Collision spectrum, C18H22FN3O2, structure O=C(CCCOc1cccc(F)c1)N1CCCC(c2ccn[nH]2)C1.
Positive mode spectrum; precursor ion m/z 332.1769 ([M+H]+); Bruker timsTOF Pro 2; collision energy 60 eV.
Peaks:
strong (>30%): 70.0651 [C4H8N+] 81.0447 [C4H5N2+] 83.0603 [C4H7N2+] 123.0919 [C7H11N2+] 135.0922 [C8H11N2+] 152.1187 [C8H14N3+]
medium (5-30%): 107.0605 [C6H7N2+] 150.1032
Ion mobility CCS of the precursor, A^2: 167.9
